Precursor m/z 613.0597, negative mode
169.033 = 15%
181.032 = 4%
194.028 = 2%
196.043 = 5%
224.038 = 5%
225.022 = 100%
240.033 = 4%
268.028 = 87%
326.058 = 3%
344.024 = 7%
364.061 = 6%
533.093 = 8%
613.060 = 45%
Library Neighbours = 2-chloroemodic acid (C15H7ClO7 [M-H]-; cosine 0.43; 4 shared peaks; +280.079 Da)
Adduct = [M-H]-
Neutral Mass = 614.0681
Formula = C29H24Cl2N2O7S
Fragments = 533.093 C28H22ClN2O5S-, 344.024 C18H12Cl2NO2-, 268.028 C11H10NO5S-, 224.038 C10H10NO3S-, 169.033 C8H9O2S-
Class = Organic acids and derivatives > Carboxylic acids and derivatives > Amino acids, peptides, and analogues
Smiles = O=C(c1ccc2ccoc2c1)N1CCc2c(cc(Cl)c(C(=O)NC(Cc3cccc(S(C)(=O)=O)c3)C(=O)O)c2Cl)C1
Name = Lifitegrast
Instrument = Orbitrap ID-X
Collision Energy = NCE 20%
